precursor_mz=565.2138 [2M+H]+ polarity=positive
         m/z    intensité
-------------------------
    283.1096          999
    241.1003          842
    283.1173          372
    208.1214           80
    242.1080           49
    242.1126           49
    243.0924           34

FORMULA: C13H18N2O3S
PRECURSOR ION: C26H37N4O6S2+
FRAGMENTS: 283.1096 C13H19N2O3S+, 241.1003 C11H17N2O2S+
SMILES: CC(=O)N1CCCN(S(=O)(=O)c2ccccc2)CC1
INSTRUMENT: Bruker timsTOF Pro 2
COLLISION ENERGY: 20/40/60 eV combined
CCS: 229.5
